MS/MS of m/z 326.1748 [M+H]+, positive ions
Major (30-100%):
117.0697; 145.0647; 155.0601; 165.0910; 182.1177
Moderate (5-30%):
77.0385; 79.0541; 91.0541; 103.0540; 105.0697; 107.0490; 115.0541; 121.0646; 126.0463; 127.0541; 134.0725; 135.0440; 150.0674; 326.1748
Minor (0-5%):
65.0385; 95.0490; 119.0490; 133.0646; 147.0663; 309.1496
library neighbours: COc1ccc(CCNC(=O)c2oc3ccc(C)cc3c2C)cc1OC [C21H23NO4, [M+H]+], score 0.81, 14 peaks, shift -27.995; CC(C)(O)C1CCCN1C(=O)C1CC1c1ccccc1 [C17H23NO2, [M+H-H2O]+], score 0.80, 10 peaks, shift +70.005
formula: C20H23NO3
fragments: 165.0910 C10H13O2+; 145.0647 C10H9O+; 117.0697 C9H9+
diagnostic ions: 91.0541 = benzyl/tropylium
smiles: c1(OC)cc(CCNC(=O)C2CC2c2ccccc2)ccc1OC
instrument: Orbitrap ID-X, MSn scans merged into one pseudo-MS2
collision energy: stepped or merged NCE 20/30/40/60
